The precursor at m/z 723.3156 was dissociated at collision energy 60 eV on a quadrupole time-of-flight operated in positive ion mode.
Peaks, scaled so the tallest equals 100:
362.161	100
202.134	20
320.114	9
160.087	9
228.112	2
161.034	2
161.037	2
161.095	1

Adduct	[2M+H]+
Formula	C20H19N5O2
Smiles	N(C(=O)c1cc(-c2ccco2)[nH]n1)c1cccc(-c2nccn2CCC)c1
